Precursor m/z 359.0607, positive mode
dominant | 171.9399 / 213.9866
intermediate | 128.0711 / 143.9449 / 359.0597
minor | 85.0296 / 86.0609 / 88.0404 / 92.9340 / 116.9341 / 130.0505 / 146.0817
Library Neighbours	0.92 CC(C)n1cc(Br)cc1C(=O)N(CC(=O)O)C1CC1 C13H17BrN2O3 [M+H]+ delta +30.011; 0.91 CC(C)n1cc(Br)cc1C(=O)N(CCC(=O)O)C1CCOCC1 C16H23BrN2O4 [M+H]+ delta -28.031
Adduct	[M+H]+
Formula	C14H19BrN2O4
Smiles	CC(C)n1cc(Br)cc1C(=O)N1CCOC(CC(=O)O)C1
Instrument	Bruker timsTOF Pro 2
Collision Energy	20/40/60 eV combined
Ccs	173.7
